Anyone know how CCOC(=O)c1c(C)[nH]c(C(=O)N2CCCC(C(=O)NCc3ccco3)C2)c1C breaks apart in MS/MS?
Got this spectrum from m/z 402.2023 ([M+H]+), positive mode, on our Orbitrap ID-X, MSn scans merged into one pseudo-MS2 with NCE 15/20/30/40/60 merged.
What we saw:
- 53.039	9
- 55.054	2
- 56.049	10
- 81.033	44
- 84.081	36
- 112.075	19
- 166.050	3
- 209.129	100
- 402.202	13
